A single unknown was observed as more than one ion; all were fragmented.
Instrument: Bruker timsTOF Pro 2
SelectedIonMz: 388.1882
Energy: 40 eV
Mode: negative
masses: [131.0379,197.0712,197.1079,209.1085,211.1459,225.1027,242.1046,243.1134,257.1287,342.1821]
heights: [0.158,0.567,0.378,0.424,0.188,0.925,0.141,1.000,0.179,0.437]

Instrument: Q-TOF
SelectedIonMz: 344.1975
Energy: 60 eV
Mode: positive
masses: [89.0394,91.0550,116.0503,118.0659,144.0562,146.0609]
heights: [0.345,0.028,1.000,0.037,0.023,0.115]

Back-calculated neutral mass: 343.1900 from 388.1882 as [M+HCOO]-, 343.1902 from 344.1975 as [M+H]+.
- Composition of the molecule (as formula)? C19H25N3O3
- Formula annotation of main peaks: from the [M+HCOO]- precursor, 342.1821 C19H24N3O3-; 243.1134 C14H15N2O2-; 225.1027 C14H13N2O-; 209.1085 C14H13N2-; 197.1079 C13H13N2-
- Which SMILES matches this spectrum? COc1ccc(C#N)cc1CN1CCC(C(O)C(=O)NC2CC2)CC1
